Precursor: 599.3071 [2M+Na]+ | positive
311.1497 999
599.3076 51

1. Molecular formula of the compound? C15H20N4O2
2. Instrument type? Bruker timsTOF Pro 2
3. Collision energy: 20 eV
4. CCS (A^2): 259.8
